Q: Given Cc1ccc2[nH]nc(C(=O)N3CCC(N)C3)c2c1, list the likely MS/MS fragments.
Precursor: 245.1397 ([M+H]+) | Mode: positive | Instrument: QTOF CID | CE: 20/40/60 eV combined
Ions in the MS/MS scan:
77.0401:158[C6H5+] 104.0507:226 131.0615:69[C8H7N2+] 159.0564:999[C9H7N2O+] 199.0988:86[C11H11N4+] 245.1408:395[C13H17N4O+]
